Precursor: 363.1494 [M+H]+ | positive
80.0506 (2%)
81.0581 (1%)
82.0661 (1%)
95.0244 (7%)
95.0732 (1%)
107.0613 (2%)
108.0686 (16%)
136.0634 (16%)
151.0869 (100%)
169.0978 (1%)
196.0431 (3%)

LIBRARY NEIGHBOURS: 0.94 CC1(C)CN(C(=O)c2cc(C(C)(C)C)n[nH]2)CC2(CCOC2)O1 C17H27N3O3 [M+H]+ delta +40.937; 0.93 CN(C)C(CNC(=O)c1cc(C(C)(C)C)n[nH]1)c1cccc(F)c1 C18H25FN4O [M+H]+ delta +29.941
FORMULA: C17H22N4O3S
FRAGMENTS: 151.0869 C8H11N2O+; 136.0634 C7H8N2O+; 108.0686 C6H8N2+
SMILES: CC(C)(C)c1cc(C(=O)N2CCC(c3ncc(C(=O)O)s3)CC2)[nH]n1
INSTRUMENT: Bruker timsTOF Pro 2
COLLISION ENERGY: 60 eV
CCS: 194.2
